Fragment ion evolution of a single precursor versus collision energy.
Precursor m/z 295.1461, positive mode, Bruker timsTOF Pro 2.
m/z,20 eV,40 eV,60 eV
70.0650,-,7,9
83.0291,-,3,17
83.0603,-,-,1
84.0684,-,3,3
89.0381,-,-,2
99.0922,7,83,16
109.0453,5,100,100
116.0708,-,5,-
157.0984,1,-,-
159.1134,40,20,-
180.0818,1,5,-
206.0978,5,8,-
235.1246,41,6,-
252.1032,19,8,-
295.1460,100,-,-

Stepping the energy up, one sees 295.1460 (C15H20FN2O3+) lose its lead to 109.0453 (C7H6F+).
The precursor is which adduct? [M+H]+
Identify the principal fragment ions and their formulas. 252.1032 C13H15FNO3+, 235.1246 C13H16FN2O+, 159.1134 C7H15N2O2+, 109.0453 C7H6F+, 99.0922 C5H11N2+
What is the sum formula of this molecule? C15H19FN2O3
Structure, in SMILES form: O=C(O)CCN1CCN(C(=O)Cc2ccccc2F)CC1
